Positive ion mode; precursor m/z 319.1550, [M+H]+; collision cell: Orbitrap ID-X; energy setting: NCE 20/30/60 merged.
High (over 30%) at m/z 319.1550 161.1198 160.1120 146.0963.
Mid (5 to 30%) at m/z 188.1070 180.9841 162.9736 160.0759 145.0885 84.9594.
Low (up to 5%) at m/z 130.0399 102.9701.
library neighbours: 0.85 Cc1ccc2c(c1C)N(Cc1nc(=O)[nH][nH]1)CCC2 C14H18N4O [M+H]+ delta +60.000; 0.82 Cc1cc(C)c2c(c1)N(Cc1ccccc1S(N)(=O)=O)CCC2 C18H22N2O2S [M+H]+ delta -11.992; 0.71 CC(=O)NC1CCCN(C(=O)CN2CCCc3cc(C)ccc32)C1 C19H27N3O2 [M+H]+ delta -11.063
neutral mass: 318.1481
formula: C19H18N4O
groups: amide; benzene ring
smiles: Cc1cc(C)c2c(c1)CCCN2C(=O)c1nnc2ccccc2n1
